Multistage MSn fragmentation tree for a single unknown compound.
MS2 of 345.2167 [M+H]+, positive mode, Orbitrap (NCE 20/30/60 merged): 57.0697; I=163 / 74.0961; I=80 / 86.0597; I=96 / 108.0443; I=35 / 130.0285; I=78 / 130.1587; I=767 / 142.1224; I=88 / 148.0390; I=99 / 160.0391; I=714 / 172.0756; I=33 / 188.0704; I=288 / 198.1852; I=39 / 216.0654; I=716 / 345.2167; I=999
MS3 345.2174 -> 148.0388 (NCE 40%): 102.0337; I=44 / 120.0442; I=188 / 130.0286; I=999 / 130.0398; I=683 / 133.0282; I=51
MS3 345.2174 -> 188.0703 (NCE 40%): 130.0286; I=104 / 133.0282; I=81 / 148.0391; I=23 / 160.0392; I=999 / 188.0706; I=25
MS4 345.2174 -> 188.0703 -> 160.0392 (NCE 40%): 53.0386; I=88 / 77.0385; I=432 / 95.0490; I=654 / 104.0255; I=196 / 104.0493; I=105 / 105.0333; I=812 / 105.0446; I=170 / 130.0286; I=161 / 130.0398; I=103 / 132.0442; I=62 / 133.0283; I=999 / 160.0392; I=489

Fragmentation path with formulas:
C20H29N2O3+ -(C12H23NO)-> C8H6NO2+
C20H29N2O3+ -(C9H19NO)-> C11H10NO2+ -(C2H4)-> C9H6NO2+
1. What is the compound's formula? C20H28N2O3
2. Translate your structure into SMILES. CC(C)CN(CC(C)C)C(=O)CCCN1C(=O)c2ccccc2C1=O
